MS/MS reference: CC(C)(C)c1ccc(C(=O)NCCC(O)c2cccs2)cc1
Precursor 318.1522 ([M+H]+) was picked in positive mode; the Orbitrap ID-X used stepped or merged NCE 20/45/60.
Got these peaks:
n	m/e	RelativeIntensity %	assignment
1	123.0261	100	C7H7S+
2	161.0960	53	C11H13O+
3	300.1420	16	C18H22NOS+
4	79.0540	12	C6H7+
5	44.9793	9
6	190.1228	8	C12H16NO+
